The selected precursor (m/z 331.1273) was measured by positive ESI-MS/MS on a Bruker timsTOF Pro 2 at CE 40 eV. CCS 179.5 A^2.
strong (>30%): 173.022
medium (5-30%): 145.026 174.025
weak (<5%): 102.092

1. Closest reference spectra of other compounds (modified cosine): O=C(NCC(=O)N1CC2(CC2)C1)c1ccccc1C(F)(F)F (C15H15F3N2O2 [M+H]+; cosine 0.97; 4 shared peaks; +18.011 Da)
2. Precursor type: [M+H]+
3. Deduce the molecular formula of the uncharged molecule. C15H17F3N2O3
4. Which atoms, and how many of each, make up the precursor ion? C15H18F3N2O3+
5. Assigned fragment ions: 173.022 C8H4F3O+, 145.026 C7H4F3+
6. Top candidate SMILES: O=C(CNC(=O)c1ccc(C(F)(F)F)cc1)NCC1CCOC1
7. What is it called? N-[(oxolan-3-yl)methyl]-2-{[4-(trifluoromethyl)phenyl]formamido}acetamide
